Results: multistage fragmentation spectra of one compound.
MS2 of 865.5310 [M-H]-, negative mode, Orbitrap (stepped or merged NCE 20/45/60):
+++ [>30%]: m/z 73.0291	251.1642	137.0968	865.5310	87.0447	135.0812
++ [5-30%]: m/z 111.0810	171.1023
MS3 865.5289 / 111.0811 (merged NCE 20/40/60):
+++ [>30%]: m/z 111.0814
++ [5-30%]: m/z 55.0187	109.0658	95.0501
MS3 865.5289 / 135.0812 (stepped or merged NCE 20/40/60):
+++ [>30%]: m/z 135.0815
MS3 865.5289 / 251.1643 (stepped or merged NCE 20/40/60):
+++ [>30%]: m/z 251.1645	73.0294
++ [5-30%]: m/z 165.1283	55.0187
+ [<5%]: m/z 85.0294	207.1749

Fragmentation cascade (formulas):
C47H77O14-, minus C40H66O13 gives C7H11O-
C47H77O14-, minus C38H66O13 gives C9H11O-
C47H77O14-, minus C32H54O11 gives C15H23O3-
State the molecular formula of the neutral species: C47H78O14. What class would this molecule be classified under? Fatty acids and conjugates. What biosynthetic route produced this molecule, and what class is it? Polyketides; Polyethers; Polyether ionophores. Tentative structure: C1(OC2CCC(OC)C(C)O2)CC(C2(C)CCC3(CC(O)C(C)C(C(C)C=C(C)C(=O)C(C)CC(C)C(=O)O)O3)O2)OC2(OC(C3OC(O)(CO)C(C)CC3C)CC2C)C1C. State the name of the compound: Dianemycin. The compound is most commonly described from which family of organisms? Streptomycetaceae.
